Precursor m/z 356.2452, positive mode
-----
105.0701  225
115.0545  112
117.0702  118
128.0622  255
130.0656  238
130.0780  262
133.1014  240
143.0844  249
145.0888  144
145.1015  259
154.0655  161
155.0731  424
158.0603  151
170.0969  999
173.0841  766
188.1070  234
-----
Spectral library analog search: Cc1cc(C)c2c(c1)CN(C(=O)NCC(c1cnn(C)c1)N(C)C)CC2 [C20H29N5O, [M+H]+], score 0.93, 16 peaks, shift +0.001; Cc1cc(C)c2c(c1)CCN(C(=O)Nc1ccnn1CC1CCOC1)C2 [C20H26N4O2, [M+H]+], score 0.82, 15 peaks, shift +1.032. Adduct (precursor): [M+H]+. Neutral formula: C20H29N5O. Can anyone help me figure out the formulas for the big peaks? 173.0841 C9H9N4+, 170.0969 C12H12N+, 155.0731 C11H9N+, 145.1015 C11H13+, 143.0844 C11H11+, 133.1014 C10H13+, 130.0780 C10H10+, 128.0622 C10H8+. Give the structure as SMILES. Cc1cc(C)c2c(c1)CCN(C(=O)NCC(c1cnn(C)c1)N(C)C)C2. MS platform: Bruker timsTOF Pro 2. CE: 60 eV. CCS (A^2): 195.9.
